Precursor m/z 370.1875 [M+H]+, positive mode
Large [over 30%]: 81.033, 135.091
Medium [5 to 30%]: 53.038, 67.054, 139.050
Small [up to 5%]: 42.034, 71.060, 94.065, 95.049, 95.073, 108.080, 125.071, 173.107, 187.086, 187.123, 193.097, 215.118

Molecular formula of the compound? C19H23N5O3. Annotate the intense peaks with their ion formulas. 139.050 C6H7N2O2+, 135.091 C8H11N2+, 81.033 C5H5O+. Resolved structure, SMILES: COc1nn(C)cc1C(=O)N(Cc1ccco1)Cc1nn(C)c2c1CCC2. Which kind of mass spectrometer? Orbitrap ID-X. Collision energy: NCE 60%.
